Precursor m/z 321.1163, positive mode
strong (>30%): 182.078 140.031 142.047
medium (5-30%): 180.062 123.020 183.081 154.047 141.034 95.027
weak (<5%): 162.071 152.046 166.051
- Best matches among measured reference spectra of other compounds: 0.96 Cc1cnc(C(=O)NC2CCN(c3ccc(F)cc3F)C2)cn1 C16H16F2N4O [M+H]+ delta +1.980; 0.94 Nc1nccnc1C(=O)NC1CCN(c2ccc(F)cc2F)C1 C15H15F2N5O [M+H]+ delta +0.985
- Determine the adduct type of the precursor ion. [M+H]+
- Possible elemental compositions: C8H14F2N10S (-0.5 ppm), C7H16ClF3N8O (+0.8 ppm), C15H14F2N4O2 (+1.7 ppm), C17H21ClN2S (-7.4 ppm), C12H18F2N4O2S (-8.8 ppm); 62 CHNOPSFCl formulas within 10 ppm
- Molecular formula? C15H14F2N4O2
- Peak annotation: 182.078 C10H10F2N+, 180.062 C10H8F2N+, 162.071 C10H9FN+, 154.047 C8H6F2N+, 142.047 C7H6F2N+, 140.031 C7H4F2N+, 123.020 C5H3N2O2+, 95.027 C6H4F+
- Mass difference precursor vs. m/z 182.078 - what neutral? C5H5N3O2
- Rings/DBs: 10
- Proper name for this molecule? N-[1-(2,4-difluorophenyl)pyrrolidin-3-yl]-6-oxo-1,6-dihydropyridazine-3-carboxamide
- What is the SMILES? C1C(NC(=O)c2ccc(=O)[nH]n2)CCN1c1ccc(F)cc1F
- Which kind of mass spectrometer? Bruker timsTOF Pro 2
- Energy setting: 40 eV
- Collision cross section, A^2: 172.0
